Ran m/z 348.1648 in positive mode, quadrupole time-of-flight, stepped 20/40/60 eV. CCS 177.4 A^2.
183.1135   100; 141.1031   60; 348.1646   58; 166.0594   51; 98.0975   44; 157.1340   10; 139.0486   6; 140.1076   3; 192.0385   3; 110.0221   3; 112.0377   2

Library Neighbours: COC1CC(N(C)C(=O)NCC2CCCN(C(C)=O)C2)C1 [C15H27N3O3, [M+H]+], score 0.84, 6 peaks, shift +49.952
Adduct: [M+H]+
Candidate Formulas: C9H26FN7O2S2 (+0.5 ppm), C14H20F3N5O2 (+1.8 ppm), C11H24F3N5O2S (-7.9 ppm); 51 CHNOPSFCl formulas within 10 ppm
Formula: C14H20F3N5O2
Fragments: 183.1135 C9H15N2O2+; 166.0594 C5H7F3N3+; 157.1340 C8H17N2O+; 141.1031 C7H13N2O+; 98.0975 C6H12N+
Smiles: CC(=O)N1CCC(CNC(=O)Nc2cnn(CC(F)(F)F)c2)CC1
